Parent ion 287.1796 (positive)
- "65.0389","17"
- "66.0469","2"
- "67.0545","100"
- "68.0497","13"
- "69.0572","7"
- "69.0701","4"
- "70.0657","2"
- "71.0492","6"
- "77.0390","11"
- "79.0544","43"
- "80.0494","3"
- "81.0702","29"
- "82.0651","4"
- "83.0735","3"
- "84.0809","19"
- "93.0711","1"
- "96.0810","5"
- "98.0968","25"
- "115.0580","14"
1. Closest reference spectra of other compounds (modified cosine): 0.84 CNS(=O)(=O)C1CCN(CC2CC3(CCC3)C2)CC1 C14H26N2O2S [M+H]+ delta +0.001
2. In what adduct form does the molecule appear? [M+H]+
3. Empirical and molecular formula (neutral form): C14H26N2O2S
4. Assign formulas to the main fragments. 98.0968 C6H12N+, 84.0809 C5H10N+, 81.0702 C6H9+, 79.0544 C6H7+, 67.0545 C5H7+
5. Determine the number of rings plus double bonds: 3
6. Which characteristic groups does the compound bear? methoxy, urea, thioether
7. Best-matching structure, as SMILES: COCCC1(CNC(=O)NC2CCCC2SC)CC1
8. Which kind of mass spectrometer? Bruker timsTOF Pro 2
9. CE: 60 eV
10. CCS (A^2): 167.5
